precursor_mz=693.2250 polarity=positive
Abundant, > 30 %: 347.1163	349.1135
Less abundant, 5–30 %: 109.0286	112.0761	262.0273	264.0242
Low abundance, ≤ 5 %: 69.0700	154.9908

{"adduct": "[2M+H]+", "neutral_mass": "346.1084", "formula": "C18H19ClN2O3", "precursor_ion": "C36H39Cl2N4O6+", "fragments": "347.1163 C18H20ClN2O3+, 262.0273 C13H9ClNO3+, 112.0761 C6H10NO+, 109.0286 C6H5O2+, 69.0700 C5H9+", "groups": "amide, benzene ring, piperidine, furan, aryl chloride", "smiles": "Cc1occc1C(=O)Nc1ccc(C(=O)N2CCCCC2)c(Cl)c1", "name": "N-[3-chloro-4-(piperidine-1-carbonyl)phenyl]-2-methylfuran-3-carboxamide", "instrument": "Bruker timsTOF Pro 2", "collision_energy": "60 eV", "ccs": "261.4"}
